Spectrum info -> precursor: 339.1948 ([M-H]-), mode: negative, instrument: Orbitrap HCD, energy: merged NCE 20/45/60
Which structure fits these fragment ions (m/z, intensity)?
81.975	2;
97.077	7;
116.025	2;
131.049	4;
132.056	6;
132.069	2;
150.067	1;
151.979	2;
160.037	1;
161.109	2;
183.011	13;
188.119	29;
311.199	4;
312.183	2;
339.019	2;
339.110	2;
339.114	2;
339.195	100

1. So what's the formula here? C18H24N6O
2. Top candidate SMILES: CCC(C)n1ncc2c(C(=O)Nc3c(C)nn(C)c3C)cc(C)nc21
